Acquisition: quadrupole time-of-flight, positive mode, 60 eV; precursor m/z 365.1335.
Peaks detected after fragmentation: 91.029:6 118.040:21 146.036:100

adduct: [M+H]+
neutral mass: 364.1259
candidate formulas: C16H15F3N6O (+0.8 ppm), C12H27Cl2FN4OS (-1.2 ppm), C10H26ClFN6OS2 (-5.4 ppm), C16H29O3PS2 (-9.2 ppm); 114 CHNOPSFCl formulas within 10 ppm
formula: C16H15F3N6O
smiles: O=C(c1cnn2cccnc12)N1CCCC(c2cc(C(F)(F)F)[nH]n2)C1
